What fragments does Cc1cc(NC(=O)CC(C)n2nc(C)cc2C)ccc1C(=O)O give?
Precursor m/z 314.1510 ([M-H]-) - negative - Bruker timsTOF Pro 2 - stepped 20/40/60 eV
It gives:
big peaks, 30-100% | 95.0619 [C5H7N2-] 270.1623 [C16H20N3O-] 314.1512 [C17H20N3O3-]
mid-size peaks, 5-30% | 106.0665 [C7H8N-] 163.0876 [C9H11N2O-] 174.0926 [C11H12NO-]
small peaks, 0-5% | 218.0815 [C12H12NO3-]
